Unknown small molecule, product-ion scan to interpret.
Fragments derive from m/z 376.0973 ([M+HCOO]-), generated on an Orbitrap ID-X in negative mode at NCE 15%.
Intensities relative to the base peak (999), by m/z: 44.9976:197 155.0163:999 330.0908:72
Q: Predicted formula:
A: C16H17N3O3S
Q: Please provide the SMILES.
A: Cc1ccc(S(=O)(=O)N2c3ccccc3NCC2C(N)=O)cc1
